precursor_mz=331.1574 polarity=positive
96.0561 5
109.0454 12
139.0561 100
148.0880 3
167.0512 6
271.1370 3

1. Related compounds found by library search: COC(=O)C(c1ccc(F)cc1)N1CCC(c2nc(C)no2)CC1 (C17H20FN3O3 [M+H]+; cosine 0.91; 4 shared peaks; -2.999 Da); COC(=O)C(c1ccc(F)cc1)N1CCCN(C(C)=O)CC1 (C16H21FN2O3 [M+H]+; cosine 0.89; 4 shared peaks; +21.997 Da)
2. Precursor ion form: [M+H]+
3. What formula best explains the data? C17H19FN4O2
4. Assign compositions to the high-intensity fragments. 271.1370 C15H16FN4+; 167.0512 C9H8FO2+; 139.0561 C8H8FO+; 109.0454 C7H6F+; 96.0561 C4H6N3+
5. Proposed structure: COC(=O)C(c1ccc(F)cc1)N1CCN(c2cnccn2)CC1
6. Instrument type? Bruker timsTOF Pro 2
7. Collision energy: 40 eV
8. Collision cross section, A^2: 178.1
